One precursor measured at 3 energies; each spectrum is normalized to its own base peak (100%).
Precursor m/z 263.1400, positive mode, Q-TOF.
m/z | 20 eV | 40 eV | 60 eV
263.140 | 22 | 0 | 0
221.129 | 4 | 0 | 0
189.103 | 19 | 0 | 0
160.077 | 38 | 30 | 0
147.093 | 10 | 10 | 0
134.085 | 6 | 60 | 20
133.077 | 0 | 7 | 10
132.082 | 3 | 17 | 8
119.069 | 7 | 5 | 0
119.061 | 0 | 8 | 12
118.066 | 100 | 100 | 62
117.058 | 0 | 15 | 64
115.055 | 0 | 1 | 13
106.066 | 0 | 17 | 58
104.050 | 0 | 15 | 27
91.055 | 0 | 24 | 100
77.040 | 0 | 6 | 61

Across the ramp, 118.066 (C8H8N+) is the base peak at the low end and 91.055 (C7H7+) at the high end.
{"adduct": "[M+H]+", "fragments": "189.103 C11H13N2O+, 160.077 C10H10NO+, 147.093 C9H11N2+, 134.085 C8H10N2+, 132.082 C9H10N+, 119.061 C7H7N2+, 118.066 C8H8N+, 117.058 C8H7N+", "formula": "C14H18N2O3", "smiles": "CCOC(=O)CNC1CC(=O)N(c2ccccc2)C1"}
